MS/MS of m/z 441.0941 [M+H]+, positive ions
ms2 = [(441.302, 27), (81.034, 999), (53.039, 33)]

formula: C22H20N2O4S2
rdbe: 14
groups: amide, sulfone, benzene ring, furan, thiazole
smiles: Cc1ccc(C)c2sc(N(Cc3ccco3)C(=O)c3cccc(S(C)(=O)=O)c3)nc12
instrument: Orbitrap ID-X
collision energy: NCE 30%
